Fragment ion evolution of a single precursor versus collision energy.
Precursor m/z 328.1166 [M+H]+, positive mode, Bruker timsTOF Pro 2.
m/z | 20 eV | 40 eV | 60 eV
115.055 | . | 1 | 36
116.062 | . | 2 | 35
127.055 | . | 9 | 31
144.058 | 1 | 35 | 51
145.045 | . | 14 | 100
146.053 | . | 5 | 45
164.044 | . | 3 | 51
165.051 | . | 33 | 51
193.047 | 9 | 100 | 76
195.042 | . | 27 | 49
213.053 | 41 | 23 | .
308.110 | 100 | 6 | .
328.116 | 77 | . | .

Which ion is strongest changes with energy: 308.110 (C16H16F2NO3+) at the low end, 145.045 (C10H6F+) at the high end.
Q: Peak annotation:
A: 308.110 C16H16F2NO3+, 213.053 C11H8F3O+, 195.042 C11H6F3+, 165.051 C10H7F2+, 164.044 C10H6F2+, 146.053 C10H7F+, 145.045 C10H6F+, 127.055 C10H7+
Q: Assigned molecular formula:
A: C16H16F3NO3
Q: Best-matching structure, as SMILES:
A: O=C(O)C1CCN(C(=O)C2CC2c2ccccc2C(F)(F)F)C1
Q: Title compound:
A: 1-{2-[2-(trifluoromethyl)phenyl]cyclopropanecarbonyl}pyrrolidine-3-carboxylic acid
